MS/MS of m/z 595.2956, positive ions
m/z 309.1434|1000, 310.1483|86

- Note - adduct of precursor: [2M+Na]+
- Neutral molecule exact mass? 286.1542
- Based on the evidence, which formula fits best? C14H18N6O
- What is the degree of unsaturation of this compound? 9
- Instrument: Bruker timsTOF Pro 2
- Collision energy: 20/40/60 eV combined
- CCS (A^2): 236.3
